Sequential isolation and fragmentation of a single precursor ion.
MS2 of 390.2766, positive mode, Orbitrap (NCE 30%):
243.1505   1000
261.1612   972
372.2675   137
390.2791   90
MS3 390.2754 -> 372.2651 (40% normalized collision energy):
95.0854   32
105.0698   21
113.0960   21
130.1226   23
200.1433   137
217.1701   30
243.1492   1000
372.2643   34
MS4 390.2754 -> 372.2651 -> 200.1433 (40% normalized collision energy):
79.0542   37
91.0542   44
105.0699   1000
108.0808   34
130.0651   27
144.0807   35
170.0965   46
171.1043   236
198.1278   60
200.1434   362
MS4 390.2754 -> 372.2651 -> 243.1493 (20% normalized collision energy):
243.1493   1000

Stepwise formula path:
C22H36N3O3+ -(H2O)-> C22H34N3O2+ -(C8H16N2O2)-> C14H18N+
C22H36N3O3+ -(H2O)-> C22H34N3O2+ -(C7H15NO)-> C15H19N2O+
1. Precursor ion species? [M+H]+
2. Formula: C22H35N3O3
3. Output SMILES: CC1CC(CNC(=O)NCC2CCN(CC(O)c3ccccc3)CC2)CCO1
